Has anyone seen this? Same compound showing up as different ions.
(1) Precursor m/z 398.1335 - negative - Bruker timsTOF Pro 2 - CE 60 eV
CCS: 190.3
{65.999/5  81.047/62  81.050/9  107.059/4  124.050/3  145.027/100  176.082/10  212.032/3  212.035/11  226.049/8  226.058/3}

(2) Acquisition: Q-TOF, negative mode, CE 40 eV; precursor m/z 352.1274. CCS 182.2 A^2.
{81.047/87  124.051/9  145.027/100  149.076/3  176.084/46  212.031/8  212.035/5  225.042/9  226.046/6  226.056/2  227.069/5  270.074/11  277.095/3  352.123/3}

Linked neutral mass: 353.1353 from 398.1335 as [M+HCOO]-; 353.1347 from 352.1274 as [M-H]-
Identify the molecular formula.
C17H18F3N3O2
Main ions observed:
from the [M-H]- precursor, 227.069 C12H10F3O-; 225.042 C11H6F3NO-; 212.035 C10H5F3NO-; 145.027 C7H4F3-; 124.051 C5H6N3O-
SMILES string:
C1CC(NC(=O)c2cnn(C)c2)(c2cccc(C(F)(F)F)c2)CCO1
